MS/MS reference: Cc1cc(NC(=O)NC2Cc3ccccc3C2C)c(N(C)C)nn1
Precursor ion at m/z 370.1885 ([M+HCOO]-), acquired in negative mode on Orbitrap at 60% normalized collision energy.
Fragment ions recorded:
44.9977 5
136.0748 43
151.0983 100
